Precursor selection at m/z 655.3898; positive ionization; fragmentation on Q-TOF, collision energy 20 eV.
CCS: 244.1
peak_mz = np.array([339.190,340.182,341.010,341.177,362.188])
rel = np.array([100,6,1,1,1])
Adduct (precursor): [2M+Na]+. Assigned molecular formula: C16H24N6O.
